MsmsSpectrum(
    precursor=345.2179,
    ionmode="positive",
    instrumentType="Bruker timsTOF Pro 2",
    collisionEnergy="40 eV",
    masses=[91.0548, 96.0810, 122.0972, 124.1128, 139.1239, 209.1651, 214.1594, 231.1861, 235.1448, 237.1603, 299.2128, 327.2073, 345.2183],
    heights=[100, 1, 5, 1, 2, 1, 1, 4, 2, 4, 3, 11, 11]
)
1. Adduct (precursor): [M+H]+
2. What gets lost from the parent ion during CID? H2O (water) to 327.2073; CH2O2 (formic acid (or H2O + CO)) to 299.2128
3. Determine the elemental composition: C20H28N2O3
4. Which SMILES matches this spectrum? C1CC2(CCN1Cc1ccccc1)CCN(C(=O)CCCC(=O)O)C2
